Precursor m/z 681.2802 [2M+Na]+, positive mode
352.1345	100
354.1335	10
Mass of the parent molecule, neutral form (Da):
329.1449
MolecularFormula:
C19H23NO2S
Annotate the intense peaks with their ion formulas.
352.1345 C19H23NNaO2S+
Instrument:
Bruker timsTOF Pro 2
Collision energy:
stepped 20/40/60 eV
Collision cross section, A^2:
250.8
